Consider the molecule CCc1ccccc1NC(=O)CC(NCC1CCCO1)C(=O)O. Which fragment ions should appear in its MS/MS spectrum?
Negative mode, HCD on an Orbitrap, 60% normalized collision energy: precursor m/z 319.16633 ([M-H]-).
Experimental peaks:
m/z 41.00305=102(C2HO-) 41.99831=94(CNO-) 70.02966=68(C3H4NO-) 71.01369=81(C3H3O2-) 120.08188=864(C8H10N-) 146.06117=106(C9H8NO-) 156.08186=1000(C11H10N-) 174.09247=971(C11H12NO-).
